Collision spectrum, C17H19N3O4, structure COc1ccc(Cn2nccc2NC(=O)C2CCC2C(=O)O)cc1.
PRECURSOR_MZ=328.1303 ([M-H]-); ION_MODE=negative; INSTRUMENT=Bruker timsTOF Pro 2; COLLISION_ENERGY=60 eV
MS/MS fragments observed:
71.014 = 3 = C3H3O2-; 81.034 = 28 = C5H5O-; 94.028 = 2 = C5H4NO-; 94.040 = 4 = C4H4N3-; 108.021 = 100 = C4H2N3O-; 118.030 = 26; 120.045 = 11; 134.036 = 43 = C6H4N3O-; 145.040 = 14 = C8H5N2O-; 148.052 = 3 = C7H6N3O-; 160.052 = 8 = C8H6N3O-; 171.055 = 5 = C10H7N2O-; 186.067 = 18 = C10H8N3O-; 195.061 = 4; 196.050 = 5 = C11H6N3O-; 210.069 = 2; 250.096 = 2
